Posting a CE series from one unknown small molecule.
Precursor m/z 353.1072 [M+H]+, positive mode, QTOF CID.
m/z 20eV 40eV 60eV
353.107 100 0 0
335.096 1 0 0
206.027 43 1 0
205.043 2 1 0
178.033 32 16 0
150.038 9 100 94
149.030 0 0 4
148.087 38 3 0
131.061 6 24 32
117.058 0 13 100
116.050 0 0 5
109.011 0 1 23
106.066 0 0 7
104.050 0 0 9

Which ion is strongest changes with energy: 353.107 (C18H17N4O2S+) at the low end, 117.058 (C8H7N+) at the high end.
Note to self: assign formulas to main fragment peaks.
206.027 C10H8NO2S+, 178.033 C9H8NOS+, 150.038 C8H8NS+, 148.087 C8H10N3+, 131.061 C8H7N2+, 117.058 C8H7N+, 109.011 C6H5S+
Formula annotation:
C18H16N4O2S
2D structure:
O=C(CN1C(=O)CSc2ccccc21)NCc1nc2ccccc2[nH]1
